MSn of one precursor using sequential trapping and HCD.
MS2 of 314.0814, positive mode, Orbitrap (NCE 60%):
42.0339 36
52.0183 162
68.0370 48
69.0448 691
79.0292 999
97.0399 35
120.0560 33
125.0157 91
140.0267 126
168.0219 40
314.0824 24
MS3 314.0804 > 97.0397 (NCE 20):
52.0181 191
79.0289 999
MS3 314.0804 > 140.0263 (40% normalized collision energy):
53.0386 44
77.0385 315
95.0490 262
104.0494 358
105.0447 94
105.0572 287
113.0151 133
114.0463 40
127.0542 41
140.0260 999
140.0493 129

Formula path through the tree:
C15H13ClN5O+ -(C8H6N4O)-> C7H7ClN+
State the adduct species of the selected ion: [M+H]+. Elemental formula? C15H12ClN5O. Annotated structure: Cc1c(Cl)cccc1NC(=O)c1ccc(-n2ccnc2)nn1.
